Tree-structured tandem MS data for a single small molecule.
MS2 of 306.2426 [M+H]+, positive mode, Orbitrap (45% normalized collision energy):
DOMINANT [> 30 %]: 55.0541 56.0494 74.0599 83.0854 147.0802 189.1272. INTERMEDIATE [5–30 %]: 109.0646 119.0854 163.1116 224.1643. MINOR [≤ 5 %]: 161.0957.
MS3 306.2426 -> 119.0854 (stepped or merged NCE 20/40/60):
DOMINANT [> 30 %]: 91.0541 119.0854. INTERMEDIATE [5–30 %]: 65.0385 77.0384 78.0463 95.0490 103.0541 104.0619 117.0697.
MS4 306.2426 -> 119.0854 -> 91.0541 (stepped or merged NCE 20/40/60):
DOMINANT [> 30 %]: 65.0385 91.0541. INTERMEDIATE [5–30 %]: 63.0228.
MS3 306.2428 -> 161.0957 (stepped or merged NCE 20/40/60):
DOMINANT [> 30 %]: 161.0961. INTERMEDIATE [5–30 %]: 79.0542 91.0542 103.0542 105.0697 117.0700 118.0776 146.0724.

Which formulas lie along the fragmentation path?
C19H32NO2+ -(C10H21NO2)-> C9H11+ -(C2H4)-> C7H7+
C19H32NO2+ -(C8H19NO)-> C11H13O+
Neutral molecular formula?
C19H31NO2
What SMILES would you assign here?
Cc1ccc(C(C)C)c(OCC(O)CNC2CCCCC2)c1
